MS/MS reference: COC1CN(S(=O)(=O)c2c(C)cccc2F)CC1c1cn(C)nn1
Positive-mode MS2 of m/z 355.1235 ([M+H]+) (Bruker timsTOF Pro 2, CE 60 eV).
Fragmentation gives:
149.0829 ... 17, 140.0824 ... 11 = C6H10N3O+, 137.0518 ... 4, 134.0721 ... 5, 121.0768 ... 100, 109.0458 ... 93 = C7H6F+, 107.0616 ... 61, 106.0659 ... 10, 106.0535 ... 4, 105.0453 ... 5 = C6H5N2+, 104.0501 ... 8, 94.0656 ... 52, 93.0580 ... 12, 92.0503 ... 5, 84.0562 ... 7 = C3H6N3+, 83.0297 ... 28, 80.0500 ... 61 = C5H6N+, 79.0421 ... 4, 78.0342 ... 5 = C5H4N+, 77.0391 ... 4 = C6H5+
CCS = 178.4
